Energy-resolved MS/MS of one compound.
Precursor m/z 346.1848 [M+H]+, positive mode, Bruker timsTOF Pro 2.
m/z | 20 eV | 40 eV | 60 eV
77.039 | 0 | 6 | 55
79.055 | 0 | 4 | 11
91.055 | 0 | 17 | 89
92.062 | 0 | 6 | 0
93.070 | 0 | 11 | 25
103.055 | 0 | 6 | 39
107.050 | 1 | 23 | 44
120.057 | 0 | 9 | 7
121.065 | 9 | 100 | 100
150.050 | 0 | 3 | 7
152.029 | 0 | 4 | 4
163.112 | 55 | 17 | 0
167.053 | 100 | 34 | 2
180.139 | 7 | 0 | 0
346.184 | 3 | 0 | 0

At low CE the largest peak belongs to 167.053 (C9H11OS+); by high CE, 121.065 (C8H9O+) is largest.
Formula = C20H27NO2S
Smiles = CC(C)COc1cccc(CNC(C)c2ccc(S(C)=O)cc2)c1
